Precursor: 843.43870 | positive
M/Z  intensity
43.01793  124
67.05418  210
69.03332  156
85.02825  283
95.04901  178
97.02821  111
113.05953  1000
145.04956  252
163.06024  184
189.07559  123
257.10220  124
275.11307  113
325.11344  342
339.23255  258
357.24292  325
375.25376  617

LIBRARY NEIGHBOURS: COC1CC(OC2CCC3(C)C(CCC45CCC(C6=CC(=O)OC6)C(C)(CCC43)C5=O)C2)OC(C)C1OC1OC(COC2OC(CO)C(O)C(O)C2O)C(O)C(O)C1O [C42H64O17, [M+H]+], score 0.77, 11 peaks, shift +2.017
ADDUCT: [M+H]+
FORMULA: C42H66O17
FRAGMENTS: 375.25376 C23H35O4+, 357.24292 C23H33O3+, 339.23255 C23H31O2+, 325.11344 C12H21O10+, 145.04956 C6H9O4+, 113.05953 C6H9O2+, 85.02825 C4H5O2+, 67.05418 C5H7+
CLASS: Steroid lactones
SMILES: C1CC2CC(OC3CC(OC)C(OC4OC(COC5OC(CO)C(O)C(O)C5O)C(O)C(O)C4O)C(C)O3)CCC2(C)C2CCC3(C)C(C4=CC(=O)OC4)CCC3(O)C12
NAME: Echujin
MAIN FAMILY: Apocynaceae
INSTRUMENT: Orbitrap ID-X, MSn scans merged into one pseudo-MS2
COLLISION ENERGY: merged NCE 15/20/40/60
